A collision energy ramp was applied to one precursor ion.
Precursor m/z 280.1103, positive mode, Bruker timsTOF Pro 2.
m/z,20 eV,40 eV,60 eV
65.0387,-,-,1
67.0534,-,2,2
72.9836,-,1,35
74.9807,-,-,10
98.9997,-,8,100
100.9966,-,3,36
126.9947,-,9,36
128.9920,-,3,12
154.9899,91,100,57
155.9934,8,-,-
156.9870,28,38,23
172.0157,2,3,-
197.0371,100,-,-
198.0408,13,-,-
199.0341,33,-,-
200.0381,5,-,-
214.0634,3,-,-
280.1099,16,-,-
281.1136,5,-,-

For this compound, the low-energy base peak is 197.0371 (C10H10ClO2+) and the high-energy base peak is 98.9997 (C5H4Cl+).
1. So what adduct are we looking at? [M+H-H2O]+
2. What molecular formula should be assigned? C15H20ClNO3
3. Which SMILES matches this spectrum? c1c(OC(C)C)ccc(C(=O)NC2CC(C)(O)C2)c1Cl
